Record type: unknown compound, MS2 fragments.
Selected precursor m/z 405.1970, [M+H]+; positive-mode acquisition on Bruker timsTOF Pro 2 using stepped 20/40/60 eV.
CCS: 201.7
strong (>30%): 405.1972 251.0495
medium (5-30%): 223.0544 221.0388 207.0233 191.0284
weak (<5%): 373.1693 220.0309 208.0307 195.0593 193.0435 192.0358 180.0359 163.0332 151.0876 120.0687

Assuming [M+H]+, what neutral mass results? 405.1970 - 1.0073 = 404.1897 Da.
At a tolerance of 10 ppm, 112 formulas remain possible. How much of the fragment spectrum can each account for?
C13H28N10OS2 +2.0 ppm, 92%
C15H31F2N2O6P +2.3 ppm, 87%
C20H25F5N2O +2.5 ppm, 84%
C20H28N4O3S +3.7 ppm, 100%
C20H28N4O3S is favoured by the fragmentation data (+3.7 ppm; RDBE 9).
Proposed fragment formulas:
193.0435 C9H9N2OS+, loss of C11H20N2O2
192.0358 C9H8N2OS+, loss of C11H21N2O2
191.0284 C9H7N2OS+, loss of C11H22N2O2
163.0332 C8H7N2S+, loss of C12H22N2O3
Verdict: 8-[4-methoxy-2-(methoxymethyl)-5-methylthieno[2,3-d]pyrimidine-6-carbonyl]-1-methyl-1,8-diazaspiro[4.5]decane, formula C20H28N4O3S, SMILES COCc1nc(OC)c2c(C)c(C(=O)N3CCC4(CCCN4C)CC3)sc2n1.
